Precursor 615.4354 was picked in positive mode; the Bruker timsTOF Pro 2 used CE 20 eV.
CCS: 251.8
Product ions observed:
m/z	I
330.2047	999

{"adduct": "[2M+H]+", "formula": "C18H29NO3", "precursor_ion": "C36H59N2O6+", "rdbe": "5"}
